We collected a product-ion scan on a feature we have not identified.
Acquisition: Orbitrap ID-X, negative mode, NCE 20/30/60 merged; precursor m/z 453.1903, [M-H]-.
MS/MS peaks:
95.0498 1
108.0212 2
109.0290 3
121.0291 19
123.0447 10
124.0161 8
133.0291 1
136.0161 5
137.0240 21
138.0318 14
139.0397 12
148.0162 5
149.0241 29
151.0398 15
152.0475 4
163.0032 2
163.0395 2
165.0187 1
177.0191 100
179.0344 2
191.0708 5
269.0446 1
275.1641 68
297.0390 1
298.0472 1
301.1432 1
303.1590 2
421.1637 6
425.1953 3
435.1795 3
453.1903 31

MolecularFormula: C26H30O7
Class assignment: Flavonoids / Flavans
NP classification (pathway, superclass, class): Shikimates and Phenylpropanoids > Flavonoids > Dihydroflavonols
Name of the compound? Kushenol I
Deduced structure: C=C(C)C(CC=C(C)C)Cc1c(O)cc(OC)c2c1OC(c1ccc(O)cc1O)C(O)C2=O
Which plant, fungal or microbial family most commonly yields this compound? Fabaceae
